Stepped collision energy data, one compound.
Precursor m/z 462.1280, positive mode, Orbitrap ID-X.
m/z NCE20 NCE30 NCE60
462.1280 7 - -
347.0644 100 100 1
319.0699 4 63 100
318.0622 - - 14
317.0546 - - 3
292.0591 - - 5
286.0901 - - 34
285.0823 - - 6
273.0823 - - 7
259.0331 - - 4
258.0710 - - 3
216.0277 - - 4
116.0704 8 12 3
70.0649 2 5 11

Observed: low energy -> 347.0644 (C20H12FN2OS+) base peak; high energy -> 319.0699 (C19H12FN2S+) base peak.
Question: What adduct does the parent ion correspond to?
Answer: [M+H]+
Question: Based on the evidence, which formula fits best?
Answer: C25H20FN3O3S
Question: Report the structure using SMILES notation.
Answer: N#Cc1c(-c2ccc(F)cc2)cc(-c2ccccc2)nc1SCC(=O)N1CCCC1C(=O)O
